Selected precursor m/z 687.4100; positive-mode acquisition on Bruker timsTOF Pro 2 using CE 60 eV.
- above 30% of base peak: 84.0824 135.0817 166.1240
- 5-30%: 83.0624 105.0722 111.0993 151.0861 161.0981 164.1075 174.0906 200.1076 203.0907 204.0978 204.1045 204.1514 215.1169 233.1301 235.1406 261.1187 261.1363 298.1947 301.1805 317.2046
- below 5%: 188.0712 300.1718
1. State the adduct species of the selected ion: [2M+H]+
2. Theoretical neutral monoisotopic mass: 343.2008
3. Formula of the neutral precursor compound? C18H25N5O2
4. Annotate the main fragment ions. 261.1363 C13H17N4O2+; 166.1240 C10H16NO+; 164.1075 C10H14NO+; 135.0817 C9H11O+; 84.0824 C5H10N+
5. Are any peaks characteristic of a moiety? 84.0824 = tetrahydropyridinium (piperidine type)
6. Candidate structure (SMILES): COc1ccccc1CCN(C)C(=O)c1cn(C2CCNCC2)nn1
7. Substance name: N-[2-(2-methoxyphenyl)ethyl]-N-methyl-1-(piperidin-4-yl)-1H-1,2,3-triazole-4-carboxamide
